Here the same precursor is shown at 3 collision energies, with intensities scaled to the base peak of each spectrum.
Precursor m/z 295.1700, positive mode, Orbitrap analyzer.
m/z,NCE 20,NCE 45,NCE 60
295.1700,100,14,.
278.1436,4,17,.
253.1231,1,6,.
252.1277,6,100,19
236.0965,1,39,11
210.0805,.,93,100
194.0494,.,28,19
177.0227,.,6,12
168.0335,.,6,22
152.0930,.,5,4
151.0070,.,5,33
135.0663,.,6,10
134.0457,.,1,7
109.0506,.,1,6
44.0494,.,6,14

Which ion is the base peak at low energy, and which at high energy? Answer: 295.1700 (C13H23N6S+) and 210.0805 (C8H12N5S+), respectively.
- Ion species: [M+H]+
- Interpreted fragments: 278.1436 C13H20N5S+; 252.1277 C11H18N5S+; 236.0965 C10H14N5S+; 210.0805 C8H12N5S+; 194.0494 C7H8N5S+; 177.0227 C7H5N4S+; 44.0494 C2H6N+
- Formula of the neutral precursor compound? C13H22N6S
- Putative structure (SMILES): c1(NCCC)nc(SCCC)nc2c1cnn2CCN
